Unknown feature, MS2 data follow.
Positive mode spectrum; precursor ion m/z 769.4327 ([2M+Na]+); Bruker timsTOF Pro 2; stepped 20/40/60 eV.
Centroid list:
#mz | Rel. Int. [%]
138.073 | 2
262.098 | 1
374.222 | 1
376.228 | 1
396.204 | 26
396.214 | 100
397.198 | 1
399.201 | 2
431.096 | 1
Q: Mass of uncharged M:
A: 373.2226
Q: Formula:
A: C18H27N7O2
Q: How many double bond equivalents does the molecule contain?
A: 9
Q: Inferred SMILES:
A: COC1CN(c2ccnc(N(C)C)n2)CC1NC(=O)CCc1nccn1C
